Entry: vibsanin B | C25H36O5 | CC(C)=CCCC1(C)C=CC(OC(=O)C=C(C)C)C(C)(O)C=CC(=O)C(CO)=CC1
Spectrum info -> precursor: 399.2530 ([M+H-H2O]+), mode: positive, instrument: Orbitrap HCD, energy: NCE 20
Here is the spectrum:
- strong (over 30%): 83.0488 [C5H7O+]
- medium (5 to 30%): 255.1743 [C18H23O+], 271.2058 [C19H27O+], 281.1902 [C20H25O+], 299.2009 [C20H27O2+], 381.2430 [C25H33O3+], 399.2531 [C25H35O4+]
- weak (up to 5%): 55.0540 [C4H7+], 145.1010, 157.1012, 159.0804, 159.1168, 201.1276 [C14H17O+], 225.1275 [C16H17O+], 241.1588, 253.1952 [C19H25+]
